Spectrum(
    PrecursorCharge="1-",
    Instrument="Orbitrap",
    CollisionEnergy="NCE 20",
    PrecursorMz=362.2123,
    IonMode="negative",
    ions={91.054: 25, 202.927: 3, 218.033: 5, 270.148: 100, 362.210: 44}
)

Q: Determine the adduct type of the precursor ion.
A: [M-H]-
Q: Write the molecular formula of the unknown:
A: C24H29NO2
Q: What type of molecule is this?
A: Organoheterocyclic compounds > Quinolines and derivatives > Benzoquinolines
Q: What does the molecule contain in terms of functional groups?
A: ketone, benzene ring
Q: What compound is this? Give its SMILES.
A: CC1(C)CC(=O)C2=C(C1)NC1=C(C(=O)CC(C)(C)C1)C2Cc1ccccc1
Q: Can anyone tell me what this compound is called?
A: 9-Benzyl-3,3,6,6-tetramethyl-3,4,6,7,9,10-hexahydro-1,8(2H,5H)-acridinedione
